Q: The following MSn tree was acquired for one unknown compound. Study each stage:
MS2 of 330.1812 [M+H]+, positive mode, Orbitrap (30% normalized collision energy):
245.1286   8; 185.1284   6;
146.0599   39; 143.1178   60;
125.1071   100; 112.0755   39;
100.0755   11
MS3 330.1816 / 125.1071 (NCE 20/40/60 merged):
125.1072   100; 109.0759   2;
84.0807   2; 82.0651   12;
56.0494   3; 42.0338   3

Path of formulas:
C18H24N3O3+, minus C11H11NO3 gives C7H13N2+
Question: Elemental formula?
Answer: C18H23N3O3
Question: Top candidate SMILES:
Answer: CN(CCN1CCCC1=O)C(=O)CC1CC(=O)Nc2ccccc21
Question: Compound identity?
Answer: N-methyl-2-(2-oxo-1,2,3,4-tetrahydroquinolin-4-yl)-N-[2-(2-oxopyrrolidin-1-yl)ethyl]acetamide
